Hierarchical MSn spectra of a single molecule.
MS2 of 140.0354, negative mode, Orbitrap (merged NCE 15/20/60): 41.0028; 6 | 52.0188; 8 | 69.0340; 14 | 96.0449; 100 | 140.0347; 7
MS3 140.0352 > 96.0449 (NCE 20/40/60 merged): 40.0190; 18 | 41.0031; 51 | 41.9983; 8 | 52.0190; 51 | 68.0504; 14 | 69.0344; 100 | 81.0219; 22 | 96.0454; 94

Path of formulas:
C6H6NO3- -(CO2)-> C5H6NO-
{"adduct": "[M-H]-", "formula": "C6H7NO3", "name": "4-ETHYL-1,3-OXAZOLE-5-CARBOXYLIC ACID", "smiles": "CCc1ncoc1C(=O)O"}
